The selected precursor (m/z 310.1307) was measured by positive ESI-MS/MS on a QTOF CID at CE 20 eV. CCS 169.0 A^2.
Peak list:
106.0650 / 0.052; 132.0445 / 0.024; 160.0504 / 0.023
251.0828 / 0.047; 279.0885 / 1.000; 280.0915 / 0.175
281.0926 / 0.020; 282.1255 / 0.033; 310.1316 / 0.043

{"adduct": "[M+H]+", "neutral_mass": "309.1226", "precursor_ion": "C16H16N5O2+", "fragments": "279.0885 C15H11N4O2+; 106.0650 C7H8N+", "neutral_losses": "CH5N (methylamine) to 279.0885", "formula": "C16H15N5O2", "rdbe": "12", "groups": "amide; benzene ring", "smiles": "CNC(=O)c1cccc(NC(=O)c2ccc3c(c2)nnn3C)c1"}
